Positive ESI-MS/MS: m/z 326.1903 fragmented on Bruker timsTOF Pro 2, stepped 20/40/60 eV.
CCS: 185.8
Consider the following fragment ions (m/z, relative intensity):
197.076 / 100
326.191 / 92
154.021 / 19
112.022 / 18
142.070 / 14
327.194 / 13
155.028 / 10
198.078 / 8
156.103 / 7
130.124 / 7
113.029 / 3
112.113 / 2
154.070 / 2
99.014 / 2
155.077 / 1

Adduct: [M+H]+
Formula: C16H27N3O2S
Smiles: CC(C)Cc1ncc(CNC(=O)N2CCC(C)(CO)CC2)s1
Name: 4-(hydroxymethyl)-4-methyl-N-{[2-(2-methylpropyl)-1,3-thiazol-5-yl]methyl}piperidine-1-carboxamide
